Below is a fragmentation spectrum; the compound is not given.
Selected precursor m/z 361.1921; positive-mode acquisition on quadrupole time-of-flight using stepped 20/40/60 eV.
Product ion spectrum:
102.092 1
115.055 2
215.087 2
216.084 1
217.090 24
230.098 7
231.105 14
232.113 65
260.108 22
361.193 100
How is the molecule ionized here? [M+H]+. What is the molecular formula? C23H24N2O2. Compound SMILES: Cc1nc2ccccc2c(-c2ccccc2)c1CC(=O)NCC1CCCO1.
